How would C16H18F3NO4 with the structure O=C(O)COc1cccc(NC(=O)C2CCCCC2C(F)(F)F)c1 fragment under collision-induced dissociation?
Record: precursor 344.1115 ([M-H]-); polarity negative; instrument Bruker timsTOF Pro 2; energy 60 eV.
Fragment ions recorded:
198.092 100
108.045 48
118.030 47
226.088 35
170.060 18
92.027 18
107.038 16
196.076 12
224.071 11
246.096 8
134.023 7
93.035 7
CCS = 184.6
